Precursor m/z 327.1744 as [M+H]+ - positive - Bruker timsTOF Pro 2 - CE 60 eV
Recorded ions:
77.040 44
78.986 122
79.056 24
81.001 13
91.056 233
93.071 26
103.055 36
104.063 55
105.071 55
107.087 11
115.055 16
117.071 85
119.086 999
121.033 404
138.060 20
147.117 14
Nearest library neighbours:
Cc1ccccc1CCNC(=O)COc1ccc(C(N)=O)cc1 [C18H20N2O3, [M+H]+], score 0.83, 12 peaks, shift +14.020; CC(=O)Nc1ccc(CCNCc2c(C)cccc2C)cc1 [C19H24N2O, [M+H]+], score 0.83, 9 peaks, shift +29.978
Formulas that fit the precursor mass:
C16H26N2O3S (+2.2 ppm), C13H24F2N2O5 (+5.5 ppm), C18H24F2O3 (-6.8 ppm), C18H27ClO3 (+6.9 ppm); 37 CHNOPSFCl formulas within 10 ppm
Predicted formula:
C16H26N2O3S
Fragment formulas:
121.033 C4H9O2S+, 119.086 C9H11+, 91.056 C7H7+
Structure, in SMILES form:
Cc1cc(C)cc(CC(C)NC(=O)NCCCS(C)(=O)=O)c1
